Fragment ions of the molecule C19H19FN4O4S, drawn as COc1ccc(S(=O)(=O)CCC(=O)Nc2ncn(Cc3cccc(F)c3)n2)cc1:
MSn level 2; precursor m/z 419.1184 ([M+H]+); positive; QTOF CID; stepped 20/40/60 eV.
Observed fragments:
>30%: 109.046 [C7H6F+] 155.017 419.120 [C19H20FN4O4S+]
5-30%: 193.089 227.038 247.100
<5%: 127.022 229.089
CCS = 203.8
